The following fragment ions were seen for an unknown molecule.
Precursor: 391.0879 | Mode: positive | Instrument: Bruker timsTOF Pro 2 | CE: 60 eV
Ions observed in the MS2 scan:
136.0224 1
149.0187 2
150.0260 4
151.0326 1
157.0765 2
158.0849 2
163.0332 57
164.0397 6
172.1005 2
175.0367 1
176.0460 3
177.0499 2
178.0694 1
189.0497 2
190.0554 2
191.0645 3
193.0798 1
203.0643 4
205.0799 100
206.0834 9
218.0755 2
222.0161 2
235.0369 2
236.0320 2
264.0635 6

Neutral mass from [M+H]+: 391.0879 - 1.0073 = 390.0806 Da.
197 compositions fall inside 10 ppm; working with C15H17F3N4OS2 (+2.7 ppm; RDBE 8).
MS2 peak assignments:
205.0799 C11H13N2S+, loss of C4H5F3N2OS
203.0643 C11H11N2S+, loss of C4H7F3N2OS
Each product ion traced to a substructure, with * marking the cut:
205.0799 *c1nc(*)c2c3c(sc2n1)CC(C)CC3
203.0643 *c1nc(*)c2c3c(sc2n1)CC(C)CC3
Our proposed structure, CC1CCc2c(sc3nc(SCC(=O)NCC(F)(F)F)nc(N)c23)C1, matches the formula C15H17F3N4OS2.
